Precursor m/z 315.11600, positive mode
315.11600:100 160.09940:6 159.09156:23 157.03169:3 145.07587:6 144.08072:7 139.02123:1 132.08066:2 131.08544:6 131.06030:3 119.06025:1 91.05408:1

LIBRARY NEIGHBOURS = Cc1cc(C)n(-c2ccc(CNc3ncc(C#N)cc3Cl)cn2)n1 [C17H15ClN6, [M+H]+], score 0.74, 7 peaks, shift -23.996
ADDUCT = [M+H]+
CANDIDATE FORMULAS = C17H18N2O2S (-0.6 ppm), C12H21F2O5P (-2.4 ppm), C25H14 (-2.6 ppm), C14H19FN2O3S (-4.2 ppm), C18H19O3P (+4.9 ppm); 26 CHNOPSFCl formulas within 5 ppm
FORMULA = C17H18N2O2S
PRECURSOR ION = C17H19N2O2S+
FRAGMENTS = 159.09156 C10H11N2+, 145.07587 C9H9N2+, 144.08072 C10H10N+
GROUPS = sulfonamide; benzene ring
SMILES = Cc1ccc(S(=O)(=O)NN=C(c2ccccc2)C2CC2)cc1
INSTRUMENT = Orbitrap ID-X
COLLISION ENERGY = NCE 20%
